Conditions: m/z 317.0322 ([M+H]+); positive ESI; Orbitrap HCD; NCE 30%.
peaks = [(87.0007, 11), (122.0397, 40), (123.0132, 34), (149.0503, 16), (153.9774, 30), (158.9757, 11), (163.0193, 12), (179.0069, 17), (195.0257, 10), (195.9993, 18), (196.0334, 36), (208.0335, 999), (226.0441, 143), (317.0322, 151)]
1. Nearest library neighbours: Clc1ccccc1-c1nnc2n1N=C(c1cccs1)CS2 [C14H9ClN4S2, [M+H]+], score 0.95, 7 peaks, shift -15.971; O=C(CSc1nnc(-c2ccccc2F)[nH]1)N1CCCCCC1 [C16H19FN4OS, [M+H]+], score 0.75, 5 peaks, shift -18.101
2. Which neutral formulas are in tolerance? C13H11ClF2N2OS (+0.2 ppm), C14H9FN4S2 (-1.1 ppm), C13H13FO4S2 (+3.1 ppm), C16H4F4N2O (-3.3 ppm); 40 CHNOPSFCl formulas within 5 ppm
3. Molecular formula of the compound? C14H9FN4S2
4. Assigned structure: Fc1ccc(-c2nnc3n2N=C(c2cccs2)CS3)cc1
